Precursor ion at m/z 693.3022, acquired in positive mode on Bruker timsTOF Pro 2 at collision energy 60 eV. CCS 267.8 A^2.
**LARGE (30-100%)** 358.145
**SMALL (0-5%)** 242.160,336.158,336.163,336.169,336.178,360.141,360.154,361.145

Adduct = [2M+Na]+
Neutral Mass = 335.1555
Formula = C18H25NO3S
Precursor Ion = C36H50N2NaO6S2+
Smiles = O=C(CC1CCS(=O)(=O)C1)N1CCCC1CCc1ccccc1
